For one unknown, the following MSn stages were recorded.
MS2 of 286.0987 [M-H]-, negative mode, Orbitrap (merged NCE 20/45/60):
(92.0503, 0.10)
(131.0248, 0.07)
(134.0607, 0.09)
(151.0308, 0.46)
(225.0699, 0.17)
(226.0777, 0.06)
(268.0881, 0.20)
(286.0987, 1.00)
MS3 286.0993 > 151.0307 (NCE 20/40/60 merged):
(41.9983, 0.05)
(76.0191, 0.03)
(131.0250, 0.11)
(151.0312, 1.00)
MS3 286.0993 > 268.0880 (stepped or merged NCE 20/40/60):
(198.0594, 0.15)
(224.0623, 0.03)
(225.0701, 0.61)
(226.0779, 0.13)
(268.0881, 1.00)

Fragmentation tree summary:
C15H13FN3O2- -(H2O)-> C15H11FN3O-
{"formula": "C15H14FN3O2", "smiles": "CC(=O)Nc1ccc(C(=O)Nc2ccc(F)cc2N)cc1"}
